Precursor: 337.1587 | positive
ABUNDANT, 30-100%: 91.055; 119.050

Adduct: [M+H]+
Candidate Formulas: C17H24N2O3S (+2.0 ppm), C15H29O4PS (-3.0 ppm), C12H25ClN6OS (+4.5 ppm); 50 CHNOPSFCl formulas within 10 ppm
Formula: C17H24N2O3S
Fragments: 119.050 C8H7O+, 91.055 C7H7+
Groups: amide; sulfone; tertiary amine; benzene ring; piperidine
Smiles: Cc1ccccc1C(=O)N1CCC(N2CCS(=O)(=O)CC2)CC1
Name: 4-[1-(2-methylbenzoyl)piperidin-4-yl]-1lambda6-thiomorpholine-1,1-dione
Instrument: Bruker timsTOF Pro 2
Collision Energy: 40 eV
Ccs: 180.5
